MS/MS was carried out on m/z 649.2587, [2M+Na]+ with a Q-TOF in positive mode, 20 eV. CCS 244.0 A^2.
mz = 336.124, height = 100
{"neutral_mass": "313.1339", "formula": "C16H16FN5O"}
